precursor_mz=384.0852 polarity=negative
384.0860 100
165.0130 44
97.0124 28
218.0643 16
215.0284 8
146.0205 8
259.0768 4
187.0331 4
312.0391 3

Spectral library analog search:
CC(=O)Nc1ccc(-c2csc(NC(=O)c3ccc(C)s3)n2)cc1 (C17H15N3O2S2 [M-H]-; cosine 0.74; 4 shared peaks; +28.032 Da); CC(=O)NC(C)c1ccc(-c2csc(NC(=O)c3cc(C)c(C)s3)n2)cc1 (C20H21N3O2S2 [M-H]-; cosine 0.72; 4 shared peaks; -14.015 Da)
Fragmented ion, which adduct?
[M-H]-
Predicted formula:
C19H19N3O2S2
Which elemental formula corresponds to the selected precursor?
C19H18N3O2S2-
How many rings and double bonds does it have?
12
Any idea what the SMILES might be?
CC(=O)NCCc1ccc(-c2csc(NC(=O)c3ccc(C)s3)n2)cc1
Instrument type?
Bruker timsTOF Pro 2
Collision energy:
20/40/60 eV combined
CCS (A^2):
206.6
